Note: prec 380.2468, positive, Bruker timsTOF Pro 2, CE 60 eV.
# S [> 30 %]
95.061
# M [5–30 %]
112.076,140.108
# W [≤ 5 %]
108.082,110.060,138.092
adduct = [M+H]+
candidate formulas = C19H30FN5O2 (+3.1 ppm), C20H39Cl2NO (-3.6 ppm), C14H31ClFN9 (+5.3 ppm); 27 CHNOPSFCl formulas within 10 ppm
formula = C19H30FN5O2
fragments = 140.108 C8H14NO+, 138.092 C8H12NO+, 112.076 C6H10NO+, 95.061 C5H7N2+
groups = amide, tertiary amine, morpholine, pyrrolidine, pyrazole
smiles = Cn1cc(CN2CC(F)CC2CNC(=O)C2(N3CCOCC3)CCC2)cn1
